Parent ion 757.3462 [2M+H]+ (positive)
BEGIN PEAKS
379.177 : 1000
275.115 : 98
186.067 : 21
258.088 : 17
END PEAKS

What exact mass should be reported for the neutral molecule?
378.1692
Composition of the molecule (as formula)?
C21H22N4O3
Substructures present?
ester, amide, benzene ring
Report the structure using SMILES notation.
C(=O)(NC(C)c1ccccc1)C(C)OC(=O)c1cccc(-c2n[nH]c(C)n2)c1
MS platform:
Bruker timsTOF Pro 2
CE:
20 eV
Collision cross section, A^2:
273.1
